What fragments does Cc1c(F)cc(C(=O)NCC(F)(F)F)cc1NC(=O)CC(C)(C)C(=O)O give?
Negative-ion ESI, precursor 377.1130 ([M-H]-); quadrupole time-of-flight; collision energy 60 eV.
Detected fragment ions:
tall | 177.047 [C9H6FN2O-] 133.046 189.047 [C10H6FN2O-]
medium | 134.044 124.057 [C7H7FN-] 161.052 [C9H6FN2-] 126.057 [C6H8NO2-] 166.048 103.996 190.067 [C11H9FNO-]
short | 68.997 [C3HO2-] 209.054
CCS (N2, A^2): 181.2
